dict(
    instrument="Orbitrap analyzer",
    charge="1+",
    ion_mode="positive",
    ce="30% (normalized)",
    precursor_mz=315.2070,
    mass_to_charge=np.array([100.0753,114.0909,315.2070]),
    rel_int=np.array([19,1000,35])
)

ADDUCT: [M+H]+
FORMULA: C19H26N2O2
SMILES: CC(C(=O)Nc1c2c(cc3c1CCC3)CCC2)N1CCOCC1
